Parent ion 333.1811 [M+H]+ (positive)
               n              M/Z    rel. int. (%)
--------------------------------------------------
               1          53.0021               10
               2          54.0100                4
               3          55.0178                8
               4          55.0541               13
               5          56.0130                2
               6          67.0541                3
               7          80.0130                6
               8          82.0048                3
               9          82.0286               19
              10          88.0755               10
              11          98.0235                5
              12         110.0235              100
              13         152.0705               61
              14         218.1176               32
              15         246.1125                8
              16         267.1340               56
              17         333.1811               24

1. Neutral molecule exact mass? 332.1736
2. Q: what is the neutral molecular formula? C18H24N2O4
3. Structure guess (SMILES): CCCC(C(=O)N1CCOCC1)N1C(=O)C2C3C=CC(C3)C2C1=O
4. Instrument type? Orbitrap ID-X, MSn scans merged into one pseudo-MS2
5. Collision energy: stepped or merged NCE 20/30/40/60
